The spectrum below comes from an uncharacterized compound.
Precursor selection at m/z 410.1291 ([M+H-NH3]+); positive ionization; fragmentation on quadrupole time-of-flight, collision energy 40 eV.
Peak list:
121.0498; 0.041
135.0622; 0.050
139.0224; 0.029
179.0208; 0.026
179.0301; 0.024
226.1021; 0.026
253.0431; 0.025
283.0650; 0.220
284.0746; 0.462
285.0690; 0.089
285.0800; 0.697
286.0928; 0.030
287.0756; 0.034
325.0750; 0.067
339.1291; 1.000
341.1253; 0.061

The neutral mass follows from [M+H-NH3]+ as 410.1291 + 16.0193 = 426.1484 Da.
Mass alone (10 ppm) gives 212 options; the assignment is C20H22N6O3S, error +2.3 ppm, RDBE 13.
Assign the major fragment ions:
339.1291 C18H19N4OS+, loss of C2HNO2
325.0750 C16H13N4O2S+, loss of C4H7NO
285.0800 C14H13N4OS+, loss of C6H7NO2
283.0650 C14H11N4OS+, loss of C6H9NO2
Verdict: (2-{[4-(4-methoxyphenyl)-5-(pyridin-4-yl)-4H-1,2,4-triazol-3-yl]sulfanyl}-3-methylbutanoyl)urea, formula C20H22N6O3S, SMILES COc1ccc(-n2c(SC(C(=O)NC(N)=O)C(C)C)nnc2-c2ccncc2)cc1.
